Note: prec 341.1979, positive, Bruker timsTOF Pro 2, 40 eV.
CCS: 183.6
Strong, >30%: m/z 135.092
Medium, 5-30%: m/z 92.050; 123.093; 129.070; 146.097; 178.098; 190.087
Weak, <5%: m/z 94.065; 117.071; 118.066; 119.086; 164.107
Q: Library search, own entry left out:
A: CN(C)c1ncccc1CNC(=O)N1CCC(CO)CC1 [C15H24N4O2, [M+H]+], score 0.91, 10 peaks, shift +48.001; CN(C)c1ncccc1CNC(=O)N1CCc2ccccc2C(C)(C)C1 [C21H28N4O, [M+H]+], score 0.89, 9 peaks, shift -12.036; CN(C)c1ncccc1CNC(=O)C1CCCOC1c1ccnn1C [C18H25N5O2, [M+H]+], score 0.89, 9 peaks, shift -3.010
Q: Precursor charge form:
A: [M+H]+
Q: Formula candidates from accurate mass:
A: C19H24N4O2 (+2.1 ppm), C14H22F2N8 (-8.6 ppm), C17H23F3N4 (+9.2 ppm); 39 CHNOPSFCl formulas within 10 ppm
Q: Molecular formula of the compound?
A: C19H24N4O2
Q: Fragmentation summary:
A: 178.098 C9H12N3O+; 146.097 C10H12N+; 135.092 C8H11N2+; 123.093 C7H11N2+; 92.050 C6H6N+
Q: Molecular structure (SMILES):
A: CN(C)c1ncccc1CNC(=O)N1CCc2ccccc2C1CO
Q: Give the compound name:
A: N-{[2-(dimethylamino)pyridin-3-yl]methyl}-1-(hydroxymethyl)-1,2,3,4-tetrahydroisoquinoline-2-carboxamide
